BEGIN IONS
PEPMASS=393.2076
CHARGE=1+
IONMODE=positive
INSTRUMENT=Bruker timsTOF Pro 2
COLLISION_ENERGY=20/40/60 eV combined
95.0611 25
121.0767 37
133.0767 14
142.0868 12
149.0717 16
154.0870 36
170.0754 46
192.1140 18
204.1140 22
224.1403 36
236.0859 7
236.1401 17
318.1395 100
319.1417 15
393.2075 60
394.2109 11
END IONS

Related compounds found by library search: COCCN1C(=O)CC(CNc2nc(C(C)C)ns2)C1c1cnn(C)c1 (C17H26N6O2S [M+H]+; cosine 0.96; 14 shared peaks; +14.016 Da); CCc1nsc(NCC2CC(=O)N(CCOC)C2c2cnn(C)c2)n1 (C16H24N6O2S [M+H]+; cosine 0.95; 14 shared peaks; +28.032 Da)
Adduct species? [M+H]+
Neutral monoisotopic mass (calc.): 392.1994
Which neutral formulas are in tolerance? C18H28N6O2S (+2.2 ppm), C17H30ClFN4O3 (+3.3 ppm), C16H31F3O7 (-4.8 ppm), C12H31Cl2FN8O (+5.4 ppm); 79 CHNOPSFCl formulas within 10 ppm
Which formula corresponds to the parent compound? C18H28N6O2S
Seeing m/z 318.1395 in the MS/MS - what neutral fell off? C3H9NO
In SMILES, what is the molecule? COCCN1C(=O)CC(CNc2nc(C(C)(C)C)ns2)C1c1cnn(C)c1
